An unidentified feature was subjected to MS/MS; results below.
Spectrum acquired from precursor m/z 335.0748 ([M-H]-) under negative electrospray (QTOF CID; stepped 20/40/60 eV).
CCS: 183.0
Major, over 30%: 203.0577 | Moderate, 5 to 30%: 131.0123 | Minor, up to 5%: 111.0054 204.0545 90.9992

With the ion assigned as [M-H]-, the free molecule has mass 335.0748 + 1.0073 = 336.0821.
Only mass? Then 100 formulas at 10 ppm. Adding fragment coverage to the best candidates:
C8H8F4N10O +0.6 ppm, 100%
C10H12ClF3N8 -1.4 ppm, 100%
C15H11F3N4O2 -4.0 ppm, 100%
Coverage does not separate C15H11F3N4O2 from C8H8F4N10O; the formula is C15H11F3N4O2 (-4.0 ppm, RDBE 11).
Here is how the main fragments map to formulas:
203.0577 C9H7N4O2-, loss of C6H3F3
131.0123 C6H2F3-, loss of C9H8N4O2
111.0054 C6HF2-, loss of C9H9FN4O2
Substructures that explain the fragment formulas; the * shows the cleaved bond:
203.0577 *C(=O)NCCc1nnc(-c2ccco2)[nH]1
131.0123 *c1c(F)ccc(F)c1F
The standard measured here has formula C15H11F3N4O2 and structure c1(CCNC(=O)c2c(F)ccc(F)c2F)nnc(-c2ccco2)[nH]1.
